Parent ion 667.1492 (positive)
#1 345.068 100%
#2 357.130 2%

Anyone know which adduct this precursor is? [2M+Na]+. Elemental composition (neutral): C15H15FN2O3S. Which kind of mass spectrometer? Bruker timsTOF Pro 2. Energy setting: 20/40/60 eV combined. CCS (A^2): 248.6.
